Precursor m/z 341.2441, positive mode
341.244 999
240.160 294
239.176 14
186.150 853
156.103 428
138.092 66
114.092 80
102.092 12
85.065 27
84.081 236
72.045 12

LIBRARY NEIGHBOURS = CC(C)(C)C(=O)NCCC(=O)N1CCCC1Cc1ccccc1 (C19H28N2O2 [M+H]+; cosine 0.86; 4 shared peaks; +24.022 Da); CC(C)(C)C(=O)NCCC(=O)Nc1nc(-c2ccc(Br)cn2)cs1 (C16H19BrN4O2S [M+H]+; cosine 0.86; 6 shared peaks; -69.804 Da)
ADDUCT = [M+H]+
FORMULA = C18H32N2O4
GROUPS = amide, piperidine
SMILES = CC(C)(C)C(=O)NCCC(=O)N1CCC(OCC2CCCO2)CC1
INSTRUMENT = Bruker timsTOF Pro 2
COLLISION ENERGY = stepped 20/40/60 eV
CCS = 188.8
